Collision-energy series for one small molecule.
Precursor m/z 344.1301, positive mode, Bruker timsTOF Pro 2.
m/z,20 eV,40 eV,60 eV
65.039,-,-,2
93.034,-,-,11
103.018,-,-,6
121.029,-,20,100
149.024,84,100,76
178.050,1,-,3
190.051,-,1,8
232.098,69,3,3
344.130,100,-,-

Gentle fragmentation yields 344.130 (C19H19FNO4+) as the main ion, while stronger fragmentation makes 121.029 (C7H5O2+) the main ion.
Adduct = [M+H]+
Formula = C19H18FNO4
Smiles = O=C(O)c1cccc(C(=O)N2CCC(Oc3ccc(F)cc3)CC2)c1
